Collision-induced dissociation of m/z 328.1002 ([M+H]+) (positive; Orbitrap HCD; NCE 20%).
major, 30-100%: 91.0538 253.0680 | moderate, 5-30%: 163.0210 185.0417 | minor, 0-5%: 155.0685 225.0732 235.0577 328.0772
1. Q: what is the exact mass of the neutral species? 327.0929
2. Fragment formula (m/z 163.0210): C9H7OS+
3. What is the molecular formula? C18H17NO3S
4. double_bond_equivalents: 11
5. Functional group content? amide; benzene ring; furan; thiophene
6. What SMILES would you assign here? O=C(COCc1ccccc1)NCc1cc(-c2ccoc2)cs1
